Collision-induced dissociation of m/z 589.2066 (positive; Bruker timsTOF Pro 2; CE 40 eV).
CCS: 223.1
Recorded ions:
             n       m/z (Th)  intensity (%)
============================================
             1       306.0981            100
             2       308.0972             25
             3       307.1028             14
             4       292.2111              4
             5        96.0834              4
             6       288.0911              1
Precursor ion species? [2M+Na]+. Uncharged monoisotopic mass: 283.1088. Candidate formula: C13H18ClN3O2. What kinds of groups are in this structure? amide, alcohol, tertiary amine, pyridine, piperidine, aryl chloride. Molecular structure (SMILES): NC(=O)CC1(O)CCCN(Cc2ccncc2Cl)C1.
